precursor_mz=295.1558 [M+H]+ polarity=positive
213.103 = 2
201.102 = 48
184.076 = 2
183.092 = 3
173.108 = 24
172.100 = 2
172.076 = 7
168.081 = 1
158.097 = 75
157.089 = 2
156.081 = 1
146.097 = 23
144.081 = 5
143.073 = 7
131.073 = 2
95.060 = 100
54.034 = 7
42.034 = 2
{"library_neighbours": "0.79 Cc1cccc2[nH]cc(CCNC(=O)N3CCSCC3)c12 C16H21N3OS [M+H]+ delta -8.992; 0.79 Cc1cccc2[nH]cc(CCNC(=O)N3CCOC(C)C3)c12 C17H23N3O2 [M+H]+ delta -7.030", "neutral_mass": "294.1481", "formula": "C17H18N4O", "fragments": "201.102 C12H13N2O+; 173.108 C11H13N2+; 158.097 C11H12N+; 146.097 C10H12N+; 95.060 C5H7N2+", "rdbe": "11", "class": "Organoheterocyclic compounds > Indoles and derivatives > N-alkylindoles", "groups": "lactam; benzene ring; indole; imidazole", "smiles": "Cc1[nH]cnc1CN1CCc2c(c3ccccc3n2C)C1=O", "name": "alosetron", "instrument": "Orbitrap ID-X", "collision_energy": "NCE 60%"}
